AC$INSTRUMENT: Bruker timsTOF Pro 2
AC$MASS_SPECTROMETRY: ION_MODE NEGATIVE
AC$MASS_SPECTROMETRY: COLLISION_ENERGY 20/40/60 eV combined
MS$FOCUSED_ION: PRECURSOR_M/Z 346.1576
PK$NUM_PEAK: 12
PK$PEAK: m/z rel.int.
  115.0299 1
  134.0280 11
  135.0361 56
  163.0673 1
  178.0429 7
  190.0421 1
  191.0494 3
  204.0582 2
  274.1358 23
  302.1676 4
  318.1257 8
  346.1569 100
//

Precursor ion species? [M-H]-. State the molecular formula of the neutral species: C18H22FN3O3. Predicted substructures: ester; amide; benzene ring; pyrrolidine; imidazole; aryl fluoride. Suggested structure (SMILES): CCOC(=O)C1(C(C)C)CCN(C(=O)c2cc(F)cc3[nH]cnc23)C1.
